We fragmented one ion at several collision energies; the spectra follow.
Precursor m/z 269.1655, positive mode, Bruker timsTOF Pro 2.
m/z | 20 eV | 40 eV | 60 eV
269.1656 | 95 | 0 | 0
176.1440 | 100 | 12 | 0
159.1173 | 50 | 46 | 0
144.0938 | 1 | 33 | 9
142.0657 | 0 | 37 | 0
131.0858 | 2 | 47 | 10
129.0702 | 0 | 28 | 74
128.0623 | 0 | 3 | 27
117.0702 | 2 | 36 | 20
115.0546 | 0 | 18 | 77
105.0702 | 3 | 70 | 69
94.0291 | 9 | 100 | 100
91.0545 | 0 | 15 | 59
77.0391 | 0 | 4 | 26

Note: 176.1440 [C12H18N+] is the top peak at low CE, replaced by 94.0291 [C5H4NO+] once the energy is high.
Q: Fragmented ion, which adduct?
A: [M+H]+
Q: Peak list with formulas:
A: 176.1440 C12H18N+, 159.1173 C12H15+, 144.0938 C11H12+, 142.0657 C10H8N+, 131.0858 C10H11+, 129.0702 C10H9+, 128.0623 C10H8+, 117.0702 C9H9+
Q: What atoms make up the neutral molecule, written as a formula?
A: C17H20N2O
Q: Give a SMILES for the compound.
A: Cc1ccccc1C1CC(C)N(C(=O)c2ccc[nH]2)C1
